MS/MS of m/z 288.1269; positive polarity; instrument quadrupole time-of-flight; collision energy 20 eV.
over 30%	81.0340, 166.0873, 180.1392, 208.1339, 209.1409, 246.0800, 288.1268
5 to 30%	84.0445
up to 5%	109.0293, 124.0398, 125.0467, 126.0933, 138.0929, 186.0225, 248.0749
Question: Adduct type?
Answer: [M+H]+
Question: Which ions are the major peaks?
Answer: 246.0800 C10H16NO4S+; 209.1409 C12H19NO2+; 208.1339 C12H18NO2+; 186.0225 C7H8NO3S+; 180.1392 C11H18NO+; 166.0873 C9H12NO2+; 84.0445 C4H6NO+; 81.0340 C5H5O+
Question: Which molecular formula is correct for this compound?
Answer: C13H21NO4S
Question: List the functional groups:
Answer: amide; furan
Question: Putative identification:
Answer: 5-(methanesulfonylmethyl)-N,N-bis(propan-2-yl)furan-2-carboxamide
Question: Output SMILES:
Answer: CC(C)N(C(=O)c1ccc(CS(C)(=O)=O)o1)C(C)C
